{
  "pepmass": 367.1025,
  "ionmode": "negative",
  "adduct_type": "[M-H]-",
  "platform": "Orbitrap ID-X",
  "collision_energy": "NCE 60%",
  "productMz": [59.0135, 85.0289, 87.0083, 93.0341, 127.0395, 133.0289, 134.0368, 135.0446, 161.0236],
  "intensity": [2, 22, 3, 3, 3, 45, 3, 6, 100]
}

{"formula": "C17H20O9", "np_class": "Shikimates and Phenylpropanoids; Phenylpropanoids (C6-C3)", "smiles": "COC(=O)C1(O)CC(O)C(O)C(OC(=O)C=Cc2ccc(O)c(O)c2)C1", "reported_from": "Sinoadina racemosa, Chimarrhis turbinata, among others"}
